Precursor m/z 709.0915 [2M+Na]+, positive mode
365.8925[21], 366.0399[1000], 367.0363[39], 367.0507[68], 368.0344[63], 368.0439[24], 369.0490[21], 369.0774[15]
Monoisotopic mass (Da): 343.0506. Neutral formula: C12H14ClN5O3S. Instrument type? Bruker timsTOF Pro 2. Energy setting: 40 eV. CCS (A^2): 241.4.
